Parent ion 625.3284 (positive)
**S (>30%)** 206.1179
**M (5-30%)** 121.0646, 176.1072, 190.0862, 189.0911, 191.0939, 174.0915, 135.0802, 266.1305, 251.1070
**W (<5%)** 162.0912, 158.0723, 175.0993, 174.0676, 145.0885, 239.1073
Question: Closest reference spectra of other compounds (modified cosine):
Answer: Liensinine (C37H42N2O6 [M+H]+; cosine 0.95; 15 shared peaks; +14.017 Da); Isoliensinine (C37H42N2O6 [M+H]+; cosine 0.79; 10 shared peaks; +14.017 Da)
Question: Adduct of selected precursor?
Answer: [M+H]+
Question: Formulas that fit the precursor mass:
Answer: C29H51F6O3PS (+1.7 ppm), C38H44N2O6 (+1.9 ppm), C27H44N8O9 (-3.2 ppm); 253 CHNOPSFCl formulas within 5 ppm
Question: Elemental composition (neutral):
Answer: C38H44N2O6
Question: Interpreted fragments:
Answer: 206.1179 C12H16NO2+, 176.1072 C11H14NO+, 121.0646 C8H9O+
Question: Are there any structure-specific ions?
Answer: 121.0646 = methoxybenzyl
Question: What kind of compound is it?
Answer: Isoquinolines and derivatives / Benzylisoquinolines
Question: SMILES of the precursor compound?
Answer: COc1ccc(CC2c3cc(Oc4cc(CC5c6cc(OC)c(OC)cc6CCN5C)ccc4O)c(OC)cc3CCN2C)cc1
Question: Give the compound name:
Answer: Neferine
Question: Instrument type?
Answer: Orbitrap ID-X
Question: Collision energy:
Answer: stepped or merged NCE 20/45/60
